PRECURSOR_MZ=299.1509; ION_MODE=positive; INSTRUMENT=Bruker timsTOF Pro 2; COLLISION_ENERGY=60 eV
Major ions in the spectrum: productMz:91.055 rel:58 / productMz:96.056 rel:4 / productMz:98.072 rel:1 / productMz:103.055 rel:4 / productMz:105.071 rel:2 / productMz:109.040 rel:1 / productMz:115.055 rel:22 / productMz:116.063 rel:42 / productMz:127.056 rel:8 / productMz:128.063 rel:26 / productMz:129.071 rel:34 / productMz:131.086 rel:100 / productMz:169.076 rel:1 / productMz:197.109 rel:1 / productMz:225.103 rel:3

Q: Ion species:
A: [M+H]+
Q: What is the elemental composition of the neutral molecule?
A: C16H18N4O2
Q: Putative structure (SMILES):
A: NC(=O)Cn1cc(NC(=O)Cc2ccc3c(c2)CCC3)cn1
Q: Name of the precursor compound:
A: N-[1-(carbamoylmethyl)-1H-pyrazol-4-yl]-2-(2,3-dihydro-1H-inden-5-yl)acetamide
